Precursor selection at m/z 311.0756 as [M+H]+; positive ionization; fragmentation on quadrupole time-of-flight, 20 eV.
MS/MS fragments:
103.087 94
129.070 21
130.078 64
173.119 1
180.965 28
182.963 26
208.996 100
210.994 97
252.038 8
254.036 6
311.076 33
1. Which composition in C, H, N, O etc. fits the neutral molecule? C14H19BrN2O
2. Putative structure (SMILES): CNC(=O)CN(C)CC1(c2ccc(Br)cc2)CC1
3. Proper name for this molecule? 2-({[1-(4-bromophenyl)cyclopropyl]methyl}(methyl)amino)-N-methylacetamide
